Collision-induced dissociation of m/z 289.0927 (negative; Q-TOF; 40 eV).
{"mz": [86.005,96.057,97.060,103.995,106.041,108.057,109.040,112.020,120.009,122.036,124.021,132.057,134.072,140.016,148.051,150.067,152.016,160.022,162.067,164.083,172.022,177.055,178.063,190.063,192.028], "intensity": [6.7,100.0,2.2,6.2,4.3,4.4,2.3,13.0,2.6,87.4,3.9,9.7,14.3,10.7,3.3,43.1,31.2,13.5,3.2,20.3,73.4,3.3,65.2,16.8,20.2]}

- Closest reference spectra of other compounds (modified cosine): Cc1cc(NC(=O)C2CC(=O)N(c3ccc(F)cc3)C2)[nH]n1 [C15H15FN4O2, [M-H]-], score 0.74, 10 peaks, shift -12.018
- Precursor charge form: [M-H]-
- Candidate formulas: C11H13F3N4O2 (+3.2 ppm), C9H19FO9 (-4.6 ppm), C11H21F3OS2 (+4.8 ppm), C14H20F2S2 (+8.7 ppm); 35 CHNOPSFCl formulas within 10 ppm
- Assigned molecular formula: C11H13F3N4O2
- Anyone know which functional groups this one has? amide, lactam, pyrazole, trifluoromethyl
- Structure, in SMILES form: Cc1cc(NC(=O)C2CC(=O)N(CC(F)(F)F)C2)[nH]n1
